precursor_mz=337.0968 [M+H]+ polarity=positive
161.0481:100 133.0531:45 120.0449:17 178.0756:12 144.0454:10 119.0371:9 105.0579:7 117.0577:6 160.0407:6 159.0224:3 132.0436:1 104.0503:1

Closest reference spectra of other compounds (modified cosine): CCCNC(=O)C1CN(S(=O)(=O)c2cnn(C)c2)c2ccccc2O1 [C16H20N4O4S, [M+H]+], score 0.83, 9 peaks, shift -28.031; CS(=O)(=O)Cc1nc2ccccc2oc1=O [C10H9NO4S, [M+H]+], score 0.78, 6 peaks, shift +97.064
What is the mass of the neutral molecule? 336.0892
Formula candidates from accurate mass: C14H16N4O4S (+0.9 ppm), C11H23ClF2N2OS2 (-3.9 ppm), C13H18ClF5O2 (-6.0 ppm), C10H9F5N8 (+7.4 ppm), C18H18ClFO3 (-9.9 ppm); 94 CHNOPSFCl formulas within 10 ppm
Composition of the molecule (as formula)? C14H16N4O4S
Top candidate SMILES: Cc1n[nH]c(C)c1S(=O)(=O)N1CC(C(N)=O)Oc2ccccc21
MS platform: Bruker timsTOF Pro 2
CE: 40 eV
Collision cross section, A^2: 168.4
